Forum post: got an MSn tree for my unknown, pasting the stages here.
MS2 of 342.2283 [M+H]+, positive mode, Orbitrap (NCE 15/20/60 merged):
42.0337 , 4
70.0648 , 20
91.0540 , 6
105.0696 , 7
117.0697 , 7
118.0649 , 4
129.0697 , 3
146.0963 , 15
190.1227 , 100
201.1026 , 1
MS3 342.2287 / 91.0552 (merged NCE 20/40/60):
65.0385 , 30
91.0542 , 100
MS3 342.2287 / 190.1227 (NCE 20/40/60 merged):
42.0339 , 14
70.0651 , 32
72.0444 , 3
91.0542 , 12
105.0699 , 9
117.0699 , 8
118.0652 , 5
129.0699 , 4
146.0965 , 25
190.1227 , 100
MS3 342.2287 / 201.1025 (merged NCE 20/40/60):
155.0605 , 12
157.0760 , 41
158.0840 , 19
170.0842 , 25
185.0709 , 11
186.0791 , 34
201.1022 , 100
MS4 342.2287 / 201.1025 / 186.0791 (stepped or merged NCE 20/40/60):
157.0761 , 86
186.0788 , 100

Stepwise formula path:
C19H28N5O+, minus C12H21N5O gives C7H7+
C19H28N5O+, minus C7H12N4 gives C12H16NO+
{"formula": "C19H27N5O", "smiles": "CC(c1nnnn1C1CCCCC1)N1CCOC(c2ccccc2)C1"}
